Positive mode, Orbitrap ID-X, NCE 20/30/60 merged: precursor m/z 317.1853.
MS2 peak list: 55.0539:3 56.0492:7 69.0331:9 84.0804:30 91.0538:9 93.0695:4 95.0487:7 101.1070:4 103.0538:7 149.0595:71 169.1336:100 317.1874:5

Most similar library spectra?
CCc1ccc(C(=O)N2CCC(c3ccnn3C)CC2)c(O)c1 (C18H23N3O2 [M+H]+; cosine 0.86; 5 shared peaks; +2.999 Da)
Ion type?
[M+H]+
Formula:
C18H24N2O3
What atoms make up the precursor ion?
C18H25N2O3+
In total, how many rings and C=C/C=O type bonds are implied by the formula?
8
In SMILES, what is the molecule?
CCc1ccc(O)c(C(=O)N2CCC(NC(=O)C3CC3)CC2)c1
Identity:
N-[1-(5-ethyl-2-hydroxybenzoyl)piperidin-4-yl]cyclopropanecarboxamide
